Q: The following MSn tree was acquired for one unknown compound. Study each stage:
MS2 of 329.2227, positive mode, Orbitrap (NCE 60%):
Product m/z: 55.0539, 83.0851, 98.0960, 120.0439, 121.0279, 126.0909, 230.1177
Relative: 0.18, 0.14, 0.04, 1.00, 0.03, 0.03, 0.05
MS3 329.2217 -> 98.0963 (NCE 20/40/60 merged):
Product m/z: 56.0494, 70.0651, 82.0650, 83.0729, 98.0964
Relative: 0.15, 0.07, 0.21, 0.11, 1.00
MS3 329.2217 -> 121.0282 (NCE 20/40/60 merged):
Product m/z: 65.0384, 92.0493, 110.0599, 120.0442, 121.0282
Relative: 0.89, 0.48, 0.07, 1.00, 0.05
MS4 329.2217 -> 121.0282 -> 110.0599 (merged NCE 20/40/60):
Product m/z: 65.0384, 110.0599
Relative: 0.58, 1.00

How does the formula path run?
C20H29N2O2+ -(C14H17NO2)-> C6H12N+
1. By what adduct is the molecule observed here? [M+H]+
2. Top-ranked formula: C20H28N2O2
3. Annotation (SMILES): O=C(Nc1ccc(C(=O)N2CCCCCC2)cc1)C1CCCCC1
